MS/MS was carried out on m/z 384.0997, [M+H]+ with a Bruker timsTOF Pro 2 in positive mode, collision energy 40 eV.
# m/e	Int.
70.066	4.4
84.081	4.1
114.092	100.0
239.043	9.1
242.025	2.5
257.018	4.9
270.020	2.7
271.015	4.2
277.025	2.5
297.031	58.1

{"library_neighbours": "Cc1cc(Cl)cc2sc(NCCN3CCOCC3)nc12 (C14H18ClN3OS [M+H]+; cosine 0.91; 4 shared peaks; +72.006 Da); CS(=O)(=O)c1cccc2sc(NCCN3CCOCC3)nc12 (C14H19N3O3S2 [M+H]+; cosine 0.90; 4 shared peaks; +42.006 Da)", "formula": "C17H16F3N3O2S", "neutral_losses": "C4H9NO (morpholine) to 297.031", "rdbe": "10", "smiles": "N#Cc1c(C(F)(F)F)cc(-c2ccco2)nc1SCCN1CCOCC1"}
